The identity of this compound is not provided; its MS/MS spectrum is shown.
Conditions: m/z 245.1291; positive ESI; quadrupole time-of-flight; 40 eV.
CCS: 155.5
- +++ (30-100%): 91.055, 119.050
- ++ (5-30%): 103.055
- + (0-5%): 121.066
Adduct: [M+H]+
Neutral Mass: 244.1212
Precursor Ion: C14H17N2O2+
Fragments: 119.050 C8H7O+, 103.055 C8H7+, 91.055 C7H7+
Diagnostic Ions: 91.055 = benzyl/tropylium
Formula: C14H16N2O2
Rdbe: 8
Groups: amide; nitrile; benzene ring
Name: N-(1-cyanopropan-2-yl)-N-methyl-2,3-dihydro-1-benzofuran-2-carboxamide
Smiles: C1c2ccccc2OC1C(=O)N(C)C(C)CC#N
